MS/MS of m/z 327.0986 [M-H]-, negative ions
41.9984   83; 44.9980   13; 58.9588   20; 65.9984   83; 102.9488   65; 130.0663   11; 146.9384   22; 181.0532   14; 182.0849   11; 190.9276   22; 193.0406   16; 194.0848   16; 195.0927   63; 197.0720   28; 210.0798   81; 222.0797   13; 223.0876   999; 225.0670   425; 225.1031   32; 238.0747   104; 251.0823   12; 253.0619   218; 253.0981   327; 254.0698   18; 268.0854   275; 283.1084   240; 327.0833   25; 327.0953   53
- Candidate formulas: C17H16N2O5 (-0.1 ppm), C9H18ClFN6O4 (-1.0 ppm), C10H16N8O3S (-2.2 ppm), C20H15F3O (-4.9 ppm); 32 CHNOPSFCl formulas within 5 ppm
- Chemical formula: C17H16N2O5
- Major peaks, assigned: 283.1084 C16H15N2O3-; 268.0854 C15H12N2O3-; 253.0981 C15H13N2O2-; 253.0619 C14H9N2O3-; 238.0747 C14H10N2O2-; 225.1031 C14H13N2O-; 223.0876 C14H11N2O-
- Determine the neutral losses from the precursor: CO2 (carbon dioxide) to 283.1084
- Identify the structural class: Naphthyridines
- What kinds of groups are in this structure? carboxylic acid; methoxy; benzene ring; pyridine
- Structure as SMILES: COc1cc2nc(O)c3c(C)nc(C)c(C(=O)O)c3c2cc1OC
- Instrument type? Orbitrap ID-X, MSn scans merged into one pseudo-MS2
- Collision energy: stepped or merged NCE 15/20/40/60
